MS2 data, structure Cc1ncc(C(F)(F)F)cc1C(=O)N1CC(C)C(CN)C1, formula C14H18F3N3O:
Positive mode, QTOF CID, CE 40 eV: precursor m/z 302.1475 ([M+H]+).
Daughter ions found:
strong (>30%): 160.038 188.033
medium (5-30%): 140.031 190.049
weak (<5%): 178.047 98.097 96.081
